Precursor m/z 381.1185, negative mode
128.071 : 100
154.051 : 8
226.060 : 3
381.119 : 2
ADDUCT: [M-H]-
CANDIDATE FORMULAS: C17H17F3N4O3 (+1.3 ppm), C13H22F4O8 (+1.8 ppm), C17H20ClF5N2 (+5.9 ppm); 135 CHNOPSFCl formulas within 10 ppm
FORMULA: C17H17F3N4O3
FRAGMENTS: 154.051 C7H8NO3-; 128.071 C6H10NO2-
SMILES: O=C(Nc1cnn(-c2ccccc2)c1C(F)(F)F)NC1CCC(C(=O)O)C1
INSTRUMENT: Bruker timsTOF Pro 2
COLLISION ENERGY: 20 eV
CCS: 184.0
